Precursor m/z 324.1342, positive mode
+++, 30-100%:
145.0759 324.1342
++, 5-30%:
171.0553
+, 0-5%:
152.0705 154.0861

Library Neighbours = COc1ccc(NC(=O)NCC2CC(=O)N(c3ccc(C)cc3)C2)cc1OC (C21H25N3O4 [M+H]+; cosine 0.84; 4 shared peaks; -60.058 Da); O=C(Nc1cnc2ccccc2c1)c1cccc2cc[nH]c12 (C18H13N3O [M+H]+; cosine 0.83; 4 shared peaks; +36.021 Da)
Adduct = [M+H]+
Neutral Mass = 323.1270
Formula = C18H17N3O3
Precursor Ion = C18H18N3O3+
Fragments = 171.0553 C10H7N2O+, 154.0861 C8H12NO2+, 145.0759 C9H9N2+
Rdbe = 12
Name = N-(3,4-DIMETHOXYPHENYL)-1-(PYRIDIN-3-YL)-1H-PYRROLE-2-CARBOXAMIDE
Smiles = COc1ccc(NC(=O)c2cccn2-c2cccnc2)cc1OC
Instrument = Orbitrap ID-X
Collision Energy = 20% (normalized)
